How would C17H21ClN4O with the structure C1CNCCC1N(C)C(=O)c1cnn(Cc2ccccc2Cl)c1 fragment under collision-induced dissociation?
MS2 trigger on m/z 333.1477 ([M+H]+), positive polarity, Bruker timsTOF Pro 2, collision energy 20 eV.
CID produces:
m/z | norm. int.
:-: | :-:
84.082 | 16
125.016 | 4
219.033 | 69
250.075 | 57
333.149 | 100
